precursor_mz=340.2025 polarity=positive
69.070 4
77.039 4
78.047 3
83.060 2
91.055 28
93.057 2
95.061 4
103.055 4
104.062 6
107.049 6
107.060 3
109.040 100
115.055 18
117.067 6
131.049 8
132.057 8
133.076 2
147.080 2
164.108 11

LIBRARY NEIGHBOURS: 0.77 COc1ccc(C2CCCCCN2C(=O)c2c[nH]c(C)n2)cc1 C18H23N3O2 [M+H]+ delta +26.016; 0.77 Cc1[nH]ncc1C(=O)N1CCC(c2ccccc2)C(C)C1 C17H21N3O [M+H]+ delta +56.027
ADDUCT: [M+H]+
CANDIDATE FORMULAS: C14H31Cl2N5 (-1.3 ppm), C20H25N3O2 (+1.6 ppm), C12H29N5O4S (+3.5 ppm), C13H22FN9O (+6.2 ppm), C8H22F5N9 (+10.0 ppm); 29 CHNOPSFCl formulas within 10 ppm
FORMULA: C20H25N3O2
GROUPS: amide, methoxy, benzene ring, pyrazole
SMILES: COc1ccc(C2(NC(=O)c3cc(C)n(C(C)C4CC4)n3)CC2)cc1
INSTRUMENT: Bruker timsTOF Pro 2
COLLISION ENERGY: 60 eV
CCS: 187.0
